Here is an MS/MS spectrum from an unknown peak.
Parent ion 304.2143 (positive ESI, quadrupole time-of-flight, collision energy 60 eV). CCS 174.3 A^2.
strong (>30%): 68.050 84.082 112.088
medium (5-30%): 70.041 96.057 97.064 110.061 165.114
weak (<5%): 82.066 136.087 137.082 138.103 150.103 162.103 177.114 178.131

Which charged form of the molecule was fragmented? [M+H]+
Computed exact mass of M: 303.2059
Note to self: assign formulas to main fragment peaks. 112.088 C5H10N3+; 84.082 C5H10N+; 68.050 C4H6N+
Provide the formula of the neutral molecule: C16H25N5O
Total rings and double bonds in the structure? 7
What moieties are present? tertiary amine, piperidine
Proposed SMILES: Cc1noc(C)c1CN1CCCCC1c1n[nH]c(C(C)C)n1
